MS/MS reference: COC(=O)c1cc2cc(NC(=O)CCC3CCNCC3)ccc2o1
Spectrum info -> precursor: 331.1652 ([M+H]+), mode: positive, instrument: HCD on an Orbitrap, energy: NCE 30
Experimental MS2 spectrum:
140.1070/100(C8H14NO+)  122.0965/20(C8H12N+)  331.1658/8(C18H23N2O4+)  192.0657/7(C10H10NO3+)  95.0855/4(C7H11+)  82.0651/3(C5H8N+)  96.0807/3(C6H10N+)
